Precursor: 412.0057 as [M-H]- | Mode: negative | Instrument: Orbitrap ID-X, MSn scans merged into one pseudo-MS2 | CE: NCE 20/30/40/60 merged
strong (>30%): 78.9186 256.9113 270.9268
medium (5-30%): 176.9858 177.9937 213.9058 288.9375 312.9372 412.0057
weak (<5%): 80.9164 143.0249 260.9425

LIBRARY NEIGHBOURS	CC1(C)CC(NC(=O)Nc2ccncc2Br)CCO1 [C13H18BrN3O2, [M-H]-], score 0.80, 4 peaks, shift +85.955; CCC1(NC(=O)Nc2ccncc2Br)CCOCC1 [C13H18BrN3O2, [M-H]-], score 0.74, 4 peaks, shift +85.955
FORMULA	C16H17BrClN3O3
FRAGMENTS	270.9268 C9H5BrClN2O-, 256.9113 C8H3BrClN2O-, 177.9937 C8H3ClN2O-, 176.9858 C8H2ClN2O-, 78.9186 Br-
GROUPS	ketone, alcohol, secondary amine, benzene ring, piperidine, pyrimidine, aryl chloride
SMILES	O=C(CC1NCCCC1O)Cn1cnc2cc(Br)c(Cl)cc2c1=O
NAME	Halofuginone
REPORTED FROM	Hydrangea febrifuga
